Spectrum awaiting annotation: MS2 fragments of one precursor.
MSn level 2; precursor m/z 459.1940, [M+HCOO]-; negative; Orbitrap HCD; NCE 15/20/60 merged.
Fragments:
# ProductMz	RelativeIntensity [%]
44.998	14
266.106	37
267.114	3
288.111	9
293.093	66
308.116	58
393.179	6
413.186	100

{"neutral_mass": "414.1955", "precursor_ion": "C24H28FN2O6-", "neutral_losses": "CH2O2 (formic acid from the adduct) to 413.186", "formula": "C23H27FN2O4", "rdbe": "11", "class": "Benzenoids > Benzene and substituted derivatives > Benzoic acids and derivatives", "smiles": "CC(=O)Nc1c(F)cc(C(=O)NC2CCC(O)CC2)cc1OC(C)c1ccccc1"}
